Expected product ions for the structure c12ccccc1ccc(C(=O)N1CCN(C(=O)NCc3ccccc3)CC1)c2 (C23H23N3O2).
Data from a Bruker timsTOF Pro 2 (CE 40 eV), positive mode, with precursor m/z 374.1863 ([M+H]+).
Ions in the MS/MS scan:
```text
91.055 51
127.055 268
155.050 999
```
Collision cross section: 186.9
